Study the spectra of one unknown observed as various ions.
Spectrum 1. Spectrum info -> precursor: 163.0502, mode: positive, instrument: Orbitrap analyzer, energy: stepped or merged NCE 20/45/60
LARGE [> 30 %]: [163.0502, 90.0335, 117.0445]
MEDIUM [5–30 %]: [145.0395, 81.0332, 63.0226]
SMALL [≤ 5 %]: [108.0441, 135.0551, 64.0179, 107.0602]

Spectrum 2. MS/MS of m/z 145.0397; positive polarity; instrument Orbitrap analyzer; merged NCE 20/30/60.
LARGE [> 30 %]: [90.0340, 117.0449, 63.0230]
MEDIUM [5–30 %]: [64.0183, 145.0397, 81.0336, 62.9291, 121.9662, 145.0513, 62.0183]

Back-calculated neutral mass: 162.0429 from 163.0502 as [M+H]+; 162.0430 from 145.0397 as [M+H-H2O]+.
{"formula": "C8H6N2O2", "fragments": "from the [M+H-H2O]+ precursor, 117.0449 C7H5N2+", "name": "1H-Indazole-7-carboxylic acid", "smiles": "O=C(O)c1cccc2cn[nH]c12"}
